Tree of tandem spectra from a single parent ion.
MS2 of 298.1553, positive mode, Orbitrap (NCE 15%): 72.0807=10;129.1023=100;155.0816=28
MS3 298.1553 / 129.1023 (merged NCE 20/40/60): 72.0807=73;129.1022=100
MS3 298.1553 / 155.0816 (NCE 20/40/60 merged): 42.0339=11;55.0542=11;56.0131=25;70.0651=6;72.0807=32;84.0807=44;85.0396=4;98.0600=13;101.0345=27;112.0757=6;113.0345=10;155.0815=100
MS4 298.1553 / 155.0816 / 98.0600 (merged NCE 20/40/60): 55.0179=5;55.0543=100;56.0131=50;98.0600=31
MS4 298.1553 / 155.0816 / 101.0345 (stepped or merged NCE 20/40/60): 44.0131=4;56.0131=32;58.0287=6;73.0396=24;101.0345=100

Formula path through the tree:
C17H20N3O2+, minus C11H7NO gives C6H13N2O+
C17H20N3O2+, minus C10H9N gives C7H11N2O2+, minus C2H3NO gives C5H8NO+
C17H20N3O2+, minus C10H9N gives C7H11N2O2+, minus C4H6 gives C3H5N2O2+
1. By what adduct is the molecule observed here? [M+H]+
2. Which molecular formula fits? C17H19N3O2
3. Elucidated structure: O=C(NCC(=O)N1CCCC1)Nc1ccc2ccccc2c1
